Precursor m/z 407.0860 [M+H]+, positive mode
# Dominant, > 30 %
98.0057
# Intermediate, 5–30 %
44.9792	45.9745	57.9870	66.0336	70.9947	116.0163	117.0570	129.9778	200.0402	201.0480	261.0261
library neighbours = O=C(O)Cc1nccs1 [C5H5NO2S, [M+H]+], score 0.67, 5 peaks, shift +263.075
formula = C18H14N8S2
fragments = 261.0261 C11H9N4S2+; 70.9947 C3H3S+; 44.9792 CHS+
smiles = C(#CCSc1nnn(-c2ccccc2)n1)CSc1nnn(-c2ccccc2)n1
instrument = Orbitrap ID-X, MSn scans merged into one pseudo-MS2
collision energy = NCE 15/20/40/60 merged
